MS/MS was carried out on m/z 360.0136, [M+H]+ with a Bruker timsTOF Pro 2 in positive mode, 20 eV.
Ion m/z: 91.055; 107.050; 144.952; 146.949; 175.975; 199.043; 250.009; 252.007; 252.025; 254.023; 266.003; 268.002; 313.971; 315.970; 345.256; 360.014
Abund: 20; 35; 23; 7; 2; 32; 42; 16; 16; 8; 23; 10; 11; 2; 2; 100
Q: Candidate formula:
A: C14H14ClNO4S2
Q: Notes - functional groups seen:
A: amide, alcohol, benzene ring, thiophene, aryl chloride
Q: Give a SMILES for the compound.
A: O=C(NCc1ccc(S(=O)(=O)CCO)cc1)c1ccc(Cl)s1
